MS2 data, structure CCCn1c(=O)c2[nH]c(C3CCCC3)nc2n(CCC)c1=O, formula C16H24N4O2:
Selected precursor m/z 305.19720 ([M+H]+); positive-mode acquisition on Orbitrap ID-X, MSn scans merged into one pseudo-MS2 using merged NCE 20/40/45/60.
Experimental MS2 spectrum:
69.06982	3 C5H9+
96.08077	3
110.03491	4
163.08681	2
178.09763	48
196.10824	4
202.13422	3
220.14470	14
221.10347	35 C10H13N4O2+
263.15031	29 C13H19N4O2+
305.19696	100 C16H25N4O2+
